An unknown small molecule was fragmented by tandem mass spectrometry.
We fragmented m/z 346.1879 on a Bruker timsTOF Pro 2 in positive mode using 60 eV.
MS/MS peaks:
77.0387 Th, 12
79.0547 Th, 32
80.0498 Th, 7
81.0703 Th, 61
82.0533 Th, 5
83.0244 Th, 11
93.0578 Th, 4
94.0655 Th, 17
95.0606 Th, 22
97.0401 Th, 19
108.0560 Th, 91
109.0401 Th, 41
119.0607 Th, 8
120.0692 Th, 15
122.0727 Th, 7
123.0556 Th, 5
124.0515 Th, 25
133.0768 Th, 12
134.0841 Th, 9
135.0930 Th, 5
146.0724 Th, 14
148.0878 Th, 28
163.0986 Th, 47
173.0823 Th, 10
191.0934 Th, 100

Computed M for [M+H]+: 346.1879 - 1.0073 = 345.1806
Candidate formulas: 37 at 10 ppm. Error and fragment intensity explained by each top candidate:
C17H23N5O3 +1.5 ppm, 100%
C15H28N3O4P -3.2 ppm, 98%
C11H24N9O2P +4.5 ppm, 98%
C15H22F3N5O +8.6 ppm, 98%
Result: C17H23N5O3 (+1.5 ppm, RDBE 9). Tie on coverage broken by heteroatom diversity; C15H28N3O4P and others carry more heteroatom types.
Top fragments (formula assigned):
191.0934 C9H11N4O+, loss of C8H13NO2
163.0986 C8H11N4+, loss of C9H13NO3
148.0878 C8H10N3+, loss of C9H14N2O3
109.0401 C5H5N2O+, loss of C12H19N3O2
108.0560 C5H6N3+, loss of C12H18N2O3
97.0401 C4H5N2O+, loss of C13H19N3O2
95.0606 C5H7N2+, loss of C12H17N3O3
81.0703 C6H9+, loss of C11H15N5O3
79.0547 C6H7+, loss of C11H17N5O3
So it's CCC1CCC(C(=O)N2CC(C)(c3nnc(-c4cn(C)cn4)o3)C2)O1, which fits C17H23N5O3.
